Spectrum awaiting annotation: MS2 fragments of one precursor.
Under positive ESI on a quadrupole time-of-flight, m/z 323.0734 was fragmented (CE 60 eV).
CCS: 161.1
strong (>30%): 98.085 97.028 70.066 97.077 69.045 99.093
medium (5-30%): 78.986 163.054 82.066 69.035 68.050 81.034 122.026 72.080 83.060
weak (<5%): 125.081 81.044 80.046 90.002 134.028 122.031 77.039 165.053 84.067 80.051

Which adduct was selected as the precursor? [M+H]+. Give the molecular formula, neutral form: C11H18N2O5S2. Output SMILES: c1(C)ccc(S(=O)(=O)N2CCCN(S(C)(=O)=O)CC2)o1.
